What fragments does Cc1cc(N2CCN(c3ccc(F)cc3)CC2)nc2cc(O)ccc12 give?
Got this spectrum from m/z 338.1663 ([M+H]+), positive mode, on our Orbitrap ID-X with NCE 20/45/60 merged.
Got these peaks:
mz 201.102 abund 100 [C12H13N2O+]; mz 338.166 abund 80 [C20H21FN3O+]; mz 158.060 abund 9 [C10H8NO+]; mz 138.071 abund 9 [C8H9FN+]; mz 227.118 abund 7 [C14H15N2O+]; mz 130.065 abund 5 [C9H8N+]; mz 122.040 abund 5 [C7H5FN+]; mz 164.087 abund 4 [C10H11FN+]; mz 91.054 abund 4; mz 136.055 abund 4 [C8H7FN+]; mz 174.091 abund 2; mz 199.086 abund 2 [C12H11N2O+]
